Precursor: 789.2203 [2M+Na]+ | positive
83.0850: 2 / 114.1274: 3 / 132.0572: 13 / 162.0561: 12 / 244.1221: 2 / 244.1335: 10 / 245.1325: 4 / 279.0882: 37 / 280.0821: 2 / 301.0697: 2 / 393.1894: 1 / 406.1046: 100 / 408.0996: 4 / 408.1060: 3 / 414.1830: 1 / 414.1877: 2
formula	C16H21N3O6S
fragments	406.1046 C16H21N3NaO6S+
smiles	O=C(c1ccc2c(c1)OCO2)N1CCN(S(=O)(=O)N2CCOCC2)CC1
name	4-{[4-(1,3-dioxaindane-5-carbonyl)piperazin-1-yl]sulfonyl}morpholine
instrument	Bruker timsTOF Pro 2
collision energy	60 eV
ccs	268.6
